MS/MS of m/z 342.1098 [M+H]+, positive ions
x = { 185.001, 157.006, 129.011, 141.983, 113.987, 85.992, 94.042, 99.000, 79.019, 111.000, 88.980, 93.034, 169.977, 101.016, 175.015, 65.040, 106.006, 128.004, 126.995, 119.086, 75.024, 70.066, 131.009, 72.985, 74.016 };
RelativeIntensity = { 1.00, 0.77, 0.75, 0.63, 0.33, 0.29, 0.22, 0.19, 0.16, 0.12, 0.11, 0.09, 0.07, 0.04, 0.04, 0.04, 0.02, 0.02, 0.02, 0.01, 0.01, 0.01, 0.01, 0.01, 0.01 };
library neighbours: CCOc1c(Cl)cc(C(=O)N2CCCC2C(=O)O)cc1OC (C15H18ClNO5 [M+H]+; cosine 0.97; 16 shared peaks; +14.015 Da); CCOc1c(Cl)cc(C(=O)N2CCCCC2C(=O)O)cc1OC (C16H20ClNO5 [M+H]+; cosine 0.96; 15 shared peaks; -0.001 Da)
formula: C16H20ClNO5
fragments: 185.001 C8H6ClO3+, 157.006 C7H6ClO2+, 129.011 C6H6ClO+, 111.000 C6H4Cl+, 79.019 C5H3O+, 65.040 C5H5+
smiles: CCCOc1c(Cl)cc(C(=O)N2CCCC2C(=O)O)cc1OC
instrument: Bruker timsTOF Pro 2
collision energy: 60 eV
ccs: 182.1
